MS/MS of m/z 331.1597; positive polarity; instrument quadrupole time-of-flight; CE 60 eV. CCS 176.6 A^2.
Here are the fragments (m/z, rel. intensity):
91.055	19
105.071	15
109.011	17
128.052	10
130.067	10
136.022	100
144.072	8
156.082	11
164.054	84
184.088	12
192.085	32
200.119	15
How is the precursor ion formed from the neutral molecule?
[M+H]+
What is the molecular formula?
C17H22N4OS
Peak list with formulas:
192.085 C11H14NS+, 164.054 C9H10NS+, 91.055 C7H7+
Which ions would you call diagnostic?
91.055 = benzyl/tropylium
Predicted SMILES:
Cc1cc(NC(=O)C(c2ccccc2)N2CCSCC2)n(C)n1
